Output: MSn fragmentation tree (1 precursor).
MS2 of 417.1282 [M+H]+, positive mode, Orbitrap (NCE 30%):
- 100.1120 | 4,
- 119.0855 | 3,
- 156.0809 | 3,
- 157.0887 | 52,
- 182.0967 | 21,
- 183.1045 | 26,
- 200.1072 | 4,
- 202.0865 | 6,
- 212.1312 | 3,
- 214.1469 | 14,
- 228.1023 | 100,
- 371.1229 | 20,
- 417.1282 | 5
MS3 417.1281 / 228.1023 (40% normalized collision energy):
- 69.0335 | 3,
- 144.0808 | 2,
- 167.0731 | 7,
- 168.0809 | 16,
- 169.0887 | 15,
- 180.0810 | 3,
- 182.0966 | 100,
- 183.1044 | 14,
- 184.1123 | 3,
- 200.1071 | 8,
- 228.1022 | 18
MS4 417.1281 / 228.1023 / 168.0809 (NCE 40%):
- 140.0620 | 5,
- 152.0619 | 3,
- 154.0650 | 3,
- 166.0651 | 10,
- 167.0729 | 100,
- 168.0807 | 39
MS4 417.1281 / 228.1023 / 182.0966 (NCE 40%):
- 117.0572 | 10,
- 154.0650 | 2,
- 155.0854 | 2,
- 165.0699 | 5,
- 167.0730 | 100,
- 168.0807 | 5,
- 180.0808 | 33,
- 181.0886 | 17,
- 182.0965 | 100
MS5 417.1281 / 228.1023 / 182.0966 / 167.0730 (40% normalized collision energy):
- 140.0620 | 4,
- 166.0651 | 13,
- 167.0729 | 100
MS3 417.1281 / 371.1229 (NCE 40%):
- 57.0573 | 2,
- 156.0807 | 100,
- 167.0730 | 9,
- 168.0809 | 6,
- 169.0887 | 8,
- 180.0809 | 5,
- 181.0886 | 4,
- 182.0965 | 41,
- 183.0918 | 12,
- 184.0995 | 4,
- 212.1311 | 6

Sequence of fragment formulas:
C21H22FN2O4S+, minus C7H8FNO2S gives C14H14NO2+, minus C2H4O2 gives C12H10N+
C21H22FN2O4S+, minus C7H8FNO2S gives C14H14NO2+, minus CH2O2 gives C13H12N+, minus CH3 gives C12H9N+
C21H22FN2O4S+, minus CH2O2 gives C20H20FN2O2S+
1. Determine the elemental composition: C21H21FN2O4S
2. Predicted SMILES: O=C(O)Cc1c2n(c3ccccc13)CC(N(C)S(=O)(=O)c1ccc(F)cc1)CC2
